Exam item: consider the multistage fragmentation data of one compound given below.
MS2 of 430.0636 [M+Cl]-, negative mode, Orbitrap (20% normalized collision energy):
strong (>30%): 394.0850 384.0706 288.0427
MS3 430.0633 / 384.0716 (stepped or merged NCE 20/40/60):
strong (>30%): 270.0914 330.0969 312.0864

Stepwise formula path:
C20H17ClN3O4S-, minus NO2 gives C20H17ClN2O2S-
FORMULA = C20H17N3O4S
SMILES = Cn1c(COc2ccc(CC3SC(=O)NC3=O)cc2)nc2ccccc2c1=O
NAME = Balaglitazone
